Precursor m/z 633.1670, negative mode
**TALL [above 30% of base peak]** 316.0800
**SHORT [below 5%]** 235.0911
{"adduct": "[2M-H]-", "formula": "C12H19N3O3S2", "smiles": "CC1(C)CCNC1C(=O)NCc1ccc(S(N)(=O)=O)s1", "instrument": "Bruker timsTOF Pro 2", "collision_energy": "40 eV", "ccs": "231.0"}
